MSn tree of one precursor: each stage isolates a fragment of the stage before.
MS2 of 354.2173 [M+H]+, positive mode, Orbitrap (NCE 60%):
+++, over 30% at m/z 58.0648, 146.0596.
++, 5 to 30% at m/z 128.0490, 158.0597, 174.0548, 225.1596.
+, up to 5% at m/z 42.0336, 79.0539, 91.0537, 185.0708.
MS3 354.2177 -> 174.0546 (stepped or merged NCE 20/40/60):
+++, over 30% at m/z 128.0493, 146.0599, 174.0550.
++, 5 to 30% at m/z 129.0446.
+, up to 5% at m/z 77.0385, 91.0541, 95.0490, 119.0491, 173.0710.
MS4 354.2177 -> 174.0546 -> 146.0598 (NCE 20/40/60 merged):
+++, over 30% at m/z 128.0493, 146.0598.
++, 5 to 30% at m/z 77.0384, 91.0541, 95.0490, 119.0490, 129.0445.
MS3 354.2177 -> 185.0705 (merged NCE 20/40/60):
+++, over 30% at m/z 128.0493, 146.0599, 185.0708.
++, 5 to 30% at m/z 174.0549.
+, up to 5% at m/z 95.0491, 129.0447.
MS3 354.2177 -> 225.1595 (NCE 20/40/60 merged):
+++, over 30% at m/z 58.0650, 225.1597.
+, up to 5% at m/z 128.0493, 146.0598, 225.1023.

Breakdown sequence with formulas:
C21H28N3O2+ -(C10H19NO)-> C11H9N2O+
C21H28N3O2+ -(C9H7N)-> C12H21N2O2+
FORMULA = C21H27N3O2
SMILES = CN(C)CC1CN(C(=O)c2ccc3ccccc3n2)CC12CCOCC2
NAME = {4-[(dimethylamino)methyl]-8-oxa-2-azaspiro[4.5]dec-2-yl}(2-quinolyl)methanone
